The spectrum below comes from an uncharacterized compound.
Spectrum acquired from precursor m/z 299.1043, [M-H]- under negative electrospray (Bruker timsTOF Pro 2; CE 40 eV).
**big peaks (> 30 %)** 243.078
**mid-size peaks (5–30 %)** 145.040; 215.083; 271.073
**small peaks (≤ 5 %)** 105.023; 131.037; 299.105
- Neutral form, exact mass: 300.1110
- Which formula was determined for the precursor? C16H15N2O4-
- List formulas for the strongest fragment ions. 271.073 C14H11N2O4-, 243.078 C13H11N2O3-, 215.083 C12H11N2O2-
- Note: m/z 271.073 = C14H11N2O4-
- Neutral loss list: C2H4 (ethylene) to 271.073
- Based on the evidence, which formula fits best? C16H16N2O4
- Compute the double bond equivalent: 10
- Please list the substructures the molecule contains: ester; benzene ring; pyrazole
- 2D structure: O=C(OCC1CC1)c1cc(-c2ccc3c(c2)OCCO3)n[nH]1
- Assigned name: cyclopropylmethyl 3-(2,3-dihydro-1,4-benzodioxin-6-yl)-1H-pyrazole-5-carboxylate
